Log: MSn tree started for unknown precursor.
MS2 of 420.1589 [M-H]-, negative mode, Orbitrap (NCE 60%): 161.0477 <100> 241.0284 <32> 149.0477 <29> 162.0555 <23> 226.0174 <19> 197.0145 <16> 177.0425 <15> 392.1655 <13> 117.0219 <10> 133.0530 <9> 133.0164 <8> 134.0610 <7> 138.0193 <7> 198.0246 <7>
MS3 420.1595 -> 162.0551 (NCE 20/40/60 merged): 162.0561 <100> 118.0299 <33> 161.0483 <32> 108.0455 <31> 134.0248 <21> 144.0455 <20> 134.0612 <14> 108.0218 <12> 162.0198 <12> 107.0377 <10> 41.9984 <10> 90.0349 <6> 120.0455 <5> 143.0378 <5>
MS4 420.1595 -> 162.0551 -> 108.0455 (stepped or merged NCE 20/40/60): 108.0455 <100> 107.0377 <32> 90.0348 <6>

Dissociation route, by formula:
C20H26N3O5S- -(C11H18N2O3S)-> C9H8NO2- -(C3H2O)-> C6H6NO-
From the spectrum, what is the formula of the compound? C20H27N3O5S. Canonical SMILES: CC1Oc2ccc(S(=O)(=O)N3CCC(C(=O)NC4CCCC4)CC3)cc2NC1=O.
